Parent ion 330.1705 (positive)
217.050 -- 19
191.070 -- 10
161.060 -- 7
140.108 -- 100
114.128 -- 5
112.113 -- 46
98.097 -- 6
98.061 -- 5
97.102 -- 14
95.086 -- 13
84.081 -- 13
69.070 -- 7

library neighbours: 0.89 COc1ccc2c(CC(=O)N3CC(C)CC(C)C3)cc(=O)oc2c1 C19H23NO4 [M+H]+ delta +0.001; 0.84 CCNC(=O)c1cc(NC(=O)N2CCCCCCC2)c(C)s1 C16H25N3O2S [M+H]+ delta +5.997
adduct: [M+H]+
formula: C19H23NO4
diagnostic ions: 84.081 = tetrahydropyridinium (piperidine type)
smiles: CCC1CCCCN1C(=O)Cc1cc(=O)oc2cc(OC)ccc12
instrument: Bruker timsTOF Pro 2
collision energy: 40 eV
ccs: 181.8
